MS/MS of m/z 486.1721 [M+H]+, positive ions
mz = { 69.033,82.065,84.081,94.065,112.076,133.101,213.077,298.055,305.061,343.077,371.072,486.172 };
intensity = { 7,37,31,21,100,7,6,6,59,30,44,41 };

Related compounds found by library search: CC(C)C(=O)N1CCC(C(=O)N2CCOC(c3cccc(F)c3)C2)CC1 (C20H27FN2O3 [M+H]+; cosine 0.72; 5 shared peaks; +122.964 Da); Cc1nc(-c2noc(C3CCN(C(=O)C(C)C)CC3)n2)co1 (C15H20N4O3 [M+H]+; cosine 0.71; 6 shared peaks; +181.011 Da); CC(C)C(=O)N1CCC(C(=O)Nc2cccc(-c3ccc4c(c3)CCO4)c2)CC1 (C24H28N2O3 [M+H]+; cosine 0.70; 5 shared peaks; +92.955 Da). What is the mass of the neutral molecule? 485.1630. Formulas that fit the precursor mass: C23H28N5O3PS (-0.5 ppm), C18H32FN3O7S2 (-3.6 ppm), C24H25ClFN5O3 (+3.8 ppm), C32H23NO4 (+4.4 ppm), C15H26F6N5O4P (+4.5 ppm); 150 CHNOPSFCl formulas within 5 ppm. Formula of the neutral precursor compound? C24H25ClFN5O3. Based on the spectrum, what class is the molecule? Benzodiazines. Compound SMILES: CN(C)CC=CC(=O)Nc1cc2c(Nc3ccc(F)c(Cl)c3)ncnc2cc1OC1CCOC1. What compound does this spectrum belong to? Afatinib. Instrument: Orbitrap ID-X. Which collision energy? NCE 20/45/60 merged.
